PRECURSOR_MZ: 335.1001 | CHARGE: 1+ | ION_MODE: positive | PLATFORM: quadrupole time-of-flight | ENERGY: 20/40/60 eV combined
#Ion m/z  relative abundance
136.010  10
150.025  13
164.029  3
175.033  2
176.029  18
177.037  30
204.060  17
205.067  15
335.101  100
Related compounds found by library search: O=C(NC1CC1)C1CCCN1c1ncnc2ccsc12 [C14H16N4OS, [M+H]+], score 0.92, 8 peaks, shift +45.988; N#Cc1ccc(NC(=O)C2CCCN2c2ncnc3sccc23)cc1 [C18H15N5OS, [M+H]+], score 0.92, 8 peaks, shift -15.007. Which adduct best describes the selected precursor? [M+H]+. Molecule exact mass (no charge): 334.0922. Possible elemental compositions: C8H15F4N6O2P (-0.6 ppm), C11H15FN4O7 (+1.0 ppm), C15H18N4OS2 (+1.9 ppm), C10H19FO11 (+5.0 ppm); 90 CHNOPSFCl formulas within 10 ppm. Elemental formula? C15H18N4OS2. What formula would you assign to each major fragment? 204.060 C10H10N3S+; 176.029 C8H6N3S+; 150.025 C7H6N2S+; 136.010 C6H4N2S+. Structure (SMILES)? O=C(C1CCCN1c1ncnc2ccsc12)N1CCSCC1.
